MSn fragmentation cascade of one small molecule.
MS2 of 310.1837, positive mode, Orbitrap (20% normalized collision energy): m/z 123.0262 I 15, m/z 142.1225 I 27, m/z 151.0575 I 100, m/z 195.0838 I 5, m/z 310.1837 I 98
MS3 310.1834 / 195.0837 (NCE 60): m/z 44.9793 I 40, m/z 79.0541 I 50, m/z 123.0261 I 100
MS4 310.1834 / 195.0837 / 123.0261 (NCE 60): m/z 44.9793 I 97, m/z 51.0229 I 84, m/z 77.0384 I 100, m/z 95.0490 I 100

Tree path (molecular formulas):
C17H28NO2S+, minus C6H13NO gives C11H15OS+, minus C4H8O gives C7H7S+
ADDUCT: [M+H]+
FORMULA: C17H27NO2S
SMILES: Cc1ccc(SCCOCCN2CC(C)OC(C)C2)cc1
